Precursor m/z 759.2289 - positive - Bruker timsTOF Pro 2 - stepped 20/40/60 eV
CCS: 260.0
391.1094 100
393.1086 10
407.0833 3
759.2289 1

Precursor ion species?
[2M+Na]+
Formula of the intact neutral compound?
C20H20N2O3S
